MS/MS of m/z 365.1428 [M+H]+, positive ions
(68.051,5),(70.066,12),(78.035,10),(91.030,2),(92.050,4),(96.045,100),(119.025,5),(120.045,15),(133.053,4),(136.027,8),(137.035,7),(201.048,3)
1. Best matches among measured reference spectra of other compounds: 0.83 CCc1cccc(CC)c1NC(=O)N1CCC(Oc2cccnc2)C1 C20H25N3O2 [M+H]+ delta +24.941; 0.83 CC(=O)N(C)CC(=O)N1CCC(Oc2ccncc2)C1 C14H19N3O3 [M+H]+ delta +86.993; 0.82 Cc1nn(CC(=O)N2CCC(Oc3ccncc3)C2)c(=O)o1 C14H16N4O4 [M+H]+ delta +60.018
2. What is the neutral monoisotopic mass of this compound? 364.1347
3. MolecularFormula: C17H18F2N4O3
4. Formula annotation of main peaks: 137.035 C6H5N2O2+, 70.066 C4H8N+, 68.051 C4H6N+
5. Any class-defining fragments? 70.066 = pyrrolinium (proline/pyrrolidine immonium)
6. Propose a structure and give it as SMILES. O=C(Nc1cccnc1OCC(F)F)N1CCC(Oc2cccnc2)C1
7. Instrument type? Bruker timsTOF Pro 2
8. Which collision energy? 60 eV
9. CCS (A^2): 174.1
